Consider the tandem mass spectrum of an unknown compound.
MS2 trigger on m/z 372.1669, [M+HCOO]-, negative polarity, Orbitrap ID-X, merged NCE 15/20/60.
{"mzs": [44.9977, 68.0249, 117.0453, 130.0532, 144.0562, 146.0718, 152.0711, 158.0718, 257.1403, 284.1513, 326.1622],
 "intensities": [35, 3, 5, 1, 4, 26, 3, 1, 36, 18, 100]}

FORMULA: C17H21N5O2
SMILES: CC(=O)N1CCCCC1C(=O)NCc1cccc(-n2cncn2)c1
